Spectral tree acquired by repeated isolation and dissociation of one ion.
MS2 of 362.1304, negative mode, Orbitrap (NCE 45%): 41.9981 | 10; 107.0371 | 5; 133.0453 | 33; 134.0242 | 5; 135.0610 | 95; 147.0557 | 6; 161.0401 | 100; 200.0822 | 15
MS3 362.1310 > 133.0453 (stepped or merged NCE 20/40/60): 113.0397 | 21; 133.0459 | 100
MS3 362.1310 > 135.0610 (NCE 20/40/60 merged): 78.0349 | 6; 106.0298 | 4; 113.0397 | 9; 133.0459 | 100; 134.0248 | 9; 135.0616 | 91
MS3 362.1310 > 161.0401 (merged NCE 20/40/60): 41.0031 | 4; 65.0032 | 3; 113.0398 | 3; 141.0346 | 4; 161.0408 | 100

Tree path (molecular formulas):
C21H17FN3O2- -(C12H11N3O2)-> C9H6F-
C21H17FN3O2- -(C12H9N3O2)-> C9H8F-
1. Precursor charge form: [M-H]-
2. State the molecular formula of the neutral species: C21H18FN3O2
3. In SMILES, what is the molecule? c1(C2CC2C(=O)Nc2ccc(Oc3nccc(C)n3)cc2)ccc(F)cc1
